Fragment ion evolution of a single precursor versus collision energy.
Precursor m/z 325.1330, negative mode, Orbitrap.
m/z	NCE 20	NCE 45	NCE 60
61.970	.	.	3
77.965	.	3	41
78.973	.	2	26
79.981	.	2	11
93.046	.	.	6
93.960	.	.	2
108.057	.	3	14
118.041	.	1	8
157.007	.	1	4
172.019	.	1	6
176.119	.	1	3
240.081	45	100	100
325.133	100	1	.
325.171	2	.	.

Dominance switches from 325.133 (C14H21N4O3S-) to 240.081 (C10H14N3O2S-) across the collision energy range.
How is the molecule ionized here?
[M-H]-
Predicted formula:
C14H22N4O3S
Which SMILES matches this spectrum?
CC(C)NC(=O)NS(=O)(=O)c1cnccc1N1CCCCC1
